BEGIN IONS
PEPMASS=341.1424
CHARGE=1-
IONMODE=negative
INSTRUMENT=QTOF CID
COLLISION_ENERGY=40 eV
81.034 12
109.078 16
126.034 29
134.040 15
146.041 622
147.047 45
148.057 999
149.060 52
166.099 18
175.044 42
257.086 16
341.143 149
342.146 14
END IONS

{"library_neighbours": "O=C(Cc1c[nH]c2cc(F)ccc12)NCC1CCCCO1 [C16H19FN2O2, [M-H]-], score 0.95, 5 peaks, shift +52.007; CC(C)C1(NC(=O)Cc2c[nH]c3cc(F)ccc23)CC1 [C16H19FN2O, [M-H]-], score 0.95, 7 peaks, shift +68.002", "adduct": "[M-H]-", "formula": "C18H19FN4O2", "fragments": "148.057 C9H7FN-, 146.041 C9H5FN-", "smiles": "C1(Cn2cc(NC(=O)Cc3c[nH]c4cc(F)ccc34)cn2)CCCO1"}
